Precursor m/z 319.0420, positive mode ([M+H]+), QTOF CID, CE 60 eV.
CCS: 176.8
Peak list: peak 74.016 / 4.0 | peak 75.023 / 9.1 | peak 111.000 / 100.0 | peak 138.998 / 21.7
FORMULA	C14H11ClN4OS
FRAGMENTS	111.000 C4H3N2S+; 75.023 C6H3+; 74.016 C6H2+
SMILES	Cn1cc(-c2csc(NC(=O)c3cccc(Cl)c3)n2)cn1
